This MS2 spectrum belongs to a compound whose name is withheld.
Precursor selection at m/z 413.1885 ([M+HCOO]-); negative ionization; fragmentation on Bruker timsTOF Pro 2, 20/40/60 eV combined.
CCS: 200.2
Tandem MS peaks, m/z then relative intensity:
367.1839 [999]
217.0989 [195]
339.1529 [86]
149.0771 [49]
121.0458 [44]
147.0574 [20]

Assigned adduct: [M+HCOO]-. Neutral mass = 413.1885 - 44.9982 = 368.1903 Da.
Of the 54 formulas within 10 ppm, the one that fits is C22H25FN2O2 (+0.8 ppm, RDBE 11).
Sub-formulas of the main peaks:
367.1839 C22H24FN2O2-, loss of formic acid from the adduct (CH2O2)
339.1529 C20H20FN2O2-, loss of C3H6O2
149.0771 C10H10F-, loss of C13H16N2O4
121.0458 C8H6F-, loss of C15H20N2O4
We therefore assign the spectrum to CC(C)C(=O)Nc1cccc(CNC(=O)C2(c3cccc(F)c3)CCC2)c1, a compound of formula C22H25FN2O2.
